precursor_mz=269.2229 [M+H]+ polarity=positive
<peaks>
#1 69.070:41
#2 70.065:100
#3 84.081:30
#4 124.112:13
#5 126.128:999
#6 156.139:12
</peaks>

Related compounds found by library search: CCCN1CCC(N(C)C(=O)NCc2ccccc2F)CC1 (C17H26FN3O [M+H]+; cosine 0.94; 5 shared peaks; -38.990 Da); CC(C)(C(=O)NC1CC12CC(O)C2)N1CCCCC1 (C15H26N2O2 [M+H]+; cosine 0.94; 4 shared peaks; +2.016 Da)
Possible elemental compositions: C15H28N2O2 (+2.0 ppm), C8H25FN8O (+7.8 ppm)
Best-fit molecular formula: C15H28N2O2
Assigned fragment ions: 126.128 C8H16N+, 70.065 C4H8N+, 69.070 C5H9+
Assigned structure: CC(C)(C(=O)N1CCC(CCO)C1)N1CCCCC1
Instrument: Bruker timsTOF Pro 2
Collision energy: 60 eV
CCS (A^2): 165.1
